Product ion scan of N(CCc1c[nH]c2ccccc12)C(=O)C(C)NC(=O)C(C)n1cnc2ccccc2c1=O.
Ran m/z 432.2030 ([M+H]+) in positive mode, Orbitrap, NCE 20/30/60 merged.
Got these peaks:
ion 120.044: 0.056
ion 129.044: 0.364
ion 144.081: 0.158
ion 147.055: 0.028
ion 161.107: 0.050
ion 173.071: 1.000
ion 188.071: 0.047
ion 201.066: 0.952
ion 244.108: 0.025
